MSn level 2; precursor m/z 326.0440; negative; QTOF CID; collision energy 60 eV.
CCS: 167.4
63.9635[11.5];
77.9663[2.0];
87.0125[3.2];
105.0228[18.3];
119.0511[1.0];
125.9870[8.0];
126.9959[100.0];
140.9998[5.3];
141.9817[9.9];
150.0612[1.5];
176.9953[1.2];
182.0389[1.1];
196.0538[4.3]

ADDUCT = [M-H]-
FORMULA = C12H16ClF2NO3S
PRECURSOR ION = C12H15ClF2NO3S-
FRAGMENTS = 126.9959 C6H4ClO-, 125.9870 C6H3ClO-, 63.9635 O2S-
GROUPS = sulfonamide, benzene ring, aryl chloride
SMILES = CCC(C)(C)NS(=O)(=O)c1ccc(OC(F)F)c(Cl)c1
